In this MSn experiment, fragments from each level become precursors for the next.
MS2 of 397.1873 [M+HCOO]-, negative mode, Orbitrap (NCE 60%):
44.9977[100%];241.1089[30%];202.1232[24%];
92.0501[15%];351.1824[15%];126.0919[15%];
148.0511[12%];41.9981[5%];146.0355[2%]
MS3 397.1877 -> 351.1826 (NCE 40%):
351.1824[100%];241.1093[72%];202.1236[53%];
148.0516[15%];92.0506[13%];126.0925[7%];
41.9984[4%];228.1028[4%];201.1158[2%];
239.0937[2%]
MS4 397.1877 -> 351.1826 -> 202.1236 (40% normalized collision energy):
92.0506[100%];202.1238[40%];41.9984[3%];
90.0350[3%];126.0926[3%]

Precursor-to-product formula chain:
C21H25N4O4- -(CH2O2)-> C20H23N4O2- -(C7H7N3O)-> C13H16NO-
Formula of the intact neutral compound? C20H24N4O2. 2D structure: O=C(Nc1cc2n(n1)CCC2)c1cccc(NC(=O)C2CCCCC2)c1.
